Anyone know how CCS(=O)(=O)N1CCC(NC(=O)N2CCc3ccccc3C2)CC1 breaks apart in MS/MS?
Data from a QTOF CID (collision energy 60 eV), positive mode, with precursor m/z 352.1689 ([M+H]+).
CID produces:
[84.0814, 28] [91.0550, 80] [105.0708, 80] [115.0552, 475] [116.0532, 174] [117.0710, 178] [134.0970, 54] [140.0504, 110] [142.0662, 1000] [145.0529, 27] [160.0766, 86].
Collision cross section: 180.5
